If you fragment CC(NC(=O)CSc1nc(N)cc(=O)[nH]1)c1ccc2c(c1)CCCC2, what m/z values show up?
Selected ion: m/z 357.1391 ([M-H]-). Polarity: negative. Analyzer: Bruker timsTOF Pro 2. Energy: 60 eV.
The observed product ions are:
| m/z | rel. int. |
|---|---|
| 65.9995 | 93 |
| 72.9754 | 12 |
| 75.0049 | 3 |
| 83.0260 | 21 |
| 89.0185 | 17 |
| 108.0201 | 24 |
| 110.0364 | 100 |
| 124.0379 | 5 |
| 125.0470 | 46 |
| 126.0322 | 7 |
| 142.0083 | 58 |
| 156.0218 | 15 |
| 156.0272 | 3 |
| 184.0999 | 25 |
| 199.1235 | 55 |
| 283.1578 | 3 |
